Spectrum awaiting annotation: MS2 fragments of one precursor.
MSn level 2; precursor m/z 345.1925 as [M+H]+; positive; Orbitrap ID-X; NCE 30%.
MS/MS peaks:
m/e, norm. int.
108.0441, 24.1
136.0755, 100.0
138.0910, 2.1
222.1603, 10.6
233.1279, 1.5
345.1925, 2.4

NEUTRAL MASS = 344.1848
PRECURSOR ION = C18H25N4O3+
FORMULA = C18H24N4O3
SMILES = c1nc(OCC)ccc1CN1CCC(NC(=O)NCc2ccco2)C1
NAME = 3-{1-[(6-ETHOXYPYRIDIN-3-YL)METHYL]PYRROLIDIN-3-YL}-1-[(FURAN-2-YL)METHYL]UREA
